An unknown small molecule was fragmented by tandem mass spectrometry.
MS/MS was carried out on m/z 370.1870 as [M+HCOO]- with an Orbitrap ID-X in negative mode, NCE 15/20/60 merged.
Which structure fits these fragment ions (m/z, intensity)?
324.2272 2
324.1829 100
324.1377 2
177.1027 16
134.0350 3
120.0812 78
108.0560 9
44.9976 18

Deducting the [M+HCOO]- adduct from the precursor gives 370.1870 - 44.9982 = 325.1888 Da.
Formula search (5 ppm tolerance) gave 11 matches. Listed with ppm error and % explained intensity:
C17H27NO5 -0.4 ppm, 42%
C13H23F4N5 -0.5 ppm, 46%
C18H31NS2 -3.1 ppm, 42%
C18H28FNOS +3.8 ppm, 42%
C18H23N5O -4.5 ppm, 54%
Top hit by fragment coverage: C18H23N5O [-4.5 ppm, RDBE 10]
My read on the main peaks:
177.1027 C10H13N2O-, loss of C9H11N3O2
120.0812 C8H10N-, loss of C11H14N4O3
108.0560 C5H6N3-, loss of C14H18N2O3
Which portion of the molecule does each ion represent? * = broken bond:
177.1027 *N(C)C(=O)Nc1cc(C)cc(C)c1
120.0812 *Nc1cc(C)cc(C)c1
108.0560 *N(*)c1ccc(C)nn1
Assigned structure c1c(C)cc(C)cc1NC(=O)N(C)C1CN(c2ccc(C)nn2)C1; molecular formula C18H23N5O.
